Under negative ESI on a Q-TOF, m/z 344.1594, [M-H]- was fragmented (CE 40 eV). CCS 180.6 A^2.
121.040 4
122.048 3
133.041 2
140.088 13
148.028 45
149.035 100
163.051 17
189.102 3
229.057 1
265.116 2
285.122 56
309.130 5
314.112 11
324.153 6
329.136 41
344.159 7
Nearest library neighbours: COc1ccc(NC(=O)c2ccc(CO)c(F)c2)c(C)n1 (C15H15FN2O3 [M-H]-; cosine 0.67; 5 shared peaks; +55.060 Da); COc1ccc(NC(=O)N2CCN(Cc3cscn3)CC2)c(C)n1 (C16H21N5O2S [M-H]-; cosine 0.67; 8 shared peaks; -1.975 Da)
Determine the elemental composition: C16H22F3N3O2
Any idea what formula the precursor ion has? C16H21F3N3O2-
Substructure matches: methoxy, urea, pyridine, piperidine, trifluoromethyl
Proposed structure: COc1ccc(NC(=O)N2CCC(C(F)(F)F)C(C)(C)C2)c(C)n1
